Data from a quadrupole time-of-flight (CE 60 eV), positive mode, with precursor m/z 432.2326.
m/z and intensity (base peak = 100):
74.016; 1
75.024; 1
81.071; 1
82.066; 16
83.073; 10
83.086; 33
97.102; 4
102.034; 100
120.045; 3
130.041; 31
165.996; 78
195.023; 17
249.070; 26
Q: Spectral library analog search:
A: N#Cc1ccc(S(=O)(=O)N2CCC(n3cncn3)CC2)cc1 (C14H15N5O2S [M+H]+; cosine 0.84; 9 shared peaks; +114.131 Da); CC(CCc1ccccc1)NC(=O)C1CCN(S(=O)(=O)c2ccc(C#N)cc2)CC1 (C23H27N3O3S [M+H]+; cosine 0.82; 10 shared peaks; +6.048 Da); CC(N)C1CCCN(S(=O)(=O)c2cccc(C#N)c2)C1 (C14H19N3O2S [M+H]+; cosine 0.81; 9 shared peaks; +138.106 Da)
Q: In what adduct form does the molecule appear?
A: [M+H]+
Q: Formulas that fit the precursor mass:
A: C23H33N3O3S (+2.5 ppm), C15H38ClN7OS2 (-3.4 ppm), C17H36Cl2FN5O2 (+5.4 ppm), C18H38ClNO8 (-7.6 ppm), C19H33F4NO5 (-9.7 ppm); 98 CHNOPSFCl formulas within 10 ppm
Q: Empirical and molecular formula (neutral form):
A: C23H33N3O3S
Q: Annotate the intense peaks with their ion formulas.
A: 165.996 C7H4NO2S+, 102.034 C7H4N+, 83.086 C6H11+, 83.073 C5H9N+, 82.066 C5H8N+
Q: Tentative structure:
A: N#Cc1ccc(S(=O)(=O)N2CCC(C(=O)NC3CC(C)(C)CC(C)(C)C3)CC2)cc1
